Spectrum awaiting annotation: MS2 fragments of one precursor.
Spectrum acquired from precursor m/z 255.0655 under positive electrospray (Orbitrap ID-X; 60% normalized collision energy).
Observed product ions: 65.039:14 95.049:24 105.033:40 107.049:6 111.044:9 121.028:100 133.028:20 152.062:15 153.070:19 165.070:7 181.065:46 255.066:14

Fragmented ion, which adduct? [M+H]+. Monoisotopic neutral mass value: 254.0579. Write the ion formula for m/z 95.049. C6H7O+. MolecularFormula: C15H10O4. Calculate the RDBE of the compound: 11. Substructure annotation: phenol, benzene ring. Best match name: 3,4'-DIHYDROXYFLAVONE. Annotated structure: Oc1c(-c2ccc(O)cc2)oc2ccccc2c1=O.
